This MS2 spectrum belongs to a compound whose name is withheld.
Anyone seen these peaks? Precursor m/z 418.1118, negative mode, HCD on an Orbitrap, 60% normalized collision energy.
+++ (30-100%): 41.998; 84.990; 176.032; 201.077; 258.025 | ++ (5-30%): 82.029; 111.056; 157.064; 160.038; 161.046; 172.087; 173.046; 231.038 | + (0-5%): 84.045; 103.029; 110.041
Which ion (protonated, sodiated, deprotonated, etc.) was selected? [M-H]-
Interpreted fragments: 201.077 C10H9N4O-, 173.046 C8H5N4O-, 161.046 C7H5N4O-, 84.990 CF3O-, 41.998 CNO-
Neutral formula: C19H16F3N5O3
Identify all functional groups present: amide, benzene ring, pyridine, trifluoromethyl
Canonical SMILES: N(C(=O)Cn1nc(-c2cccnc2)n(C2CC2)c1=O)c1ccc(OC(F)(F)F)cc1
